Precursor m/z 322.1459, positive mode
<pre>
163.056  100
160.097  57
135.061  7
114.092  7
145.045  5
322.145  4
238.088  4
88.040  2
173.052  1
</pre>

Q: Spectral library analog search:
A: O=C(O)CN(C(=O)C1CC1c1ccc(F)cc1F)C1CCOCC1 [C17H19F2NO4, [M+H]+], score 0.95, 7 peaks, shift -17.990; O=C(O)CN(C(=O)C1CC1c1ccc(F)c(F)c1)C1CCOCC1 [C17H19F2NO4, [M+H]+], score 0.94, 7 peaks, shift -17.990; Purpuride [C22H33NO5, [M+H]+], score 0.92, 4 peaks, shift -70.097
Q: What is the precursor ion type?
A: [M+H]+
Q: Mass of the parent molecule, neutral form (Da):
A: 321.1376
Q: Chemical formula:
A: C17H20FNO4
Q: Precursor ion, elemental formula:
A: C17H21FNO4+
Q: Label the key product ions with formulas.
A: 163.056 C10H8FO+; 160.097 C7H14NO3+; 135.061 C9H8F+
Q: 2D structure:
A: O=C(O)CN(C(=O)C1CC1c1cccc(F)c1)C1CCOCC1
Q: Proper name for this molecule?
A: 2-{1-[2-(3-fluorophenyl)cyclopropyl]-N-(oxan-4-yl)formamido}acetic acid
Q: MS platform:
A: Bruker timsTOF Pro 2
Q: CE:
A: 20 eV
Q: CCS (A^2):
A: 173.7
